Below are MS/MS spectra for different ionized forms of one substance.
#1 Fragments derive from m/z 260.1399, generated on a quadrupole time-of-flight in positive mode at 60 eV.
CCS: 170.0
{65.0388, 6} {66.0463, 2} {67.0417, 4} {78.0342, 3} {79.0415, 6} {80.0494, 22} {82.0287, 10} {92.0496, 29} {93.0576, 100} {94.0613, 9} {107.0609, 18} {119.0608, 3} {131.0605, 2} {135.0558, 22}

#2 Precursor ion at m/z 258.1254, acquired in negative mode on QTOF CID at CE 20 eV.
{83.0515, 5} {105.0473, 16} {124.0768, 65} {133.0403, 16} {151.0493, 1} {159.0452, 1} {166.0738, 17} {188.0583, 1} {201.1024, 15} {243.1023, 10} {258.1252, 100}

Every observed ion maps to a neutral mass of 259.1326 from 260.1399 as [M+H]+, 259.1327 from 258.1254 as [M-H]-.
MolecularFormula: C14H17N3O2. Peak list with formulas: from the [M-H]- precursor, 243.1023 C13H13N3O2-; 166.0738 C8H10N2O2-; 133.0403 C7H5N2O-; 124.0768 C7H10NO-; 105.0473 C6H5N2-. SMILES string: c1(C(C)C)onc(C)c1C(=O)NCc1cccnc1.
